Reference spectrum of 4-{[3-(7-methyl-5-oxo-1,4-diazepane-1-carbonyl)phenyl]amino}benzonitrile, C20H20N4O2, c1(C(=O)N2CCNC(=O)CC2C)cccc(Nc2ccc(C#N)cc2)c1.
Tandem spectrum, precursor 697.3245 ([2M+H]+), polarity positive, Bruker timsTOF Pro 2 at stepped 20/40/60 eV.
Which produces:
30-100%: [156.1379 / 349.1658 [C20H21N4O2+]]
5-30%: [146.0621 / 311.0829 / 697.3319]
Collision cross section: 244.5
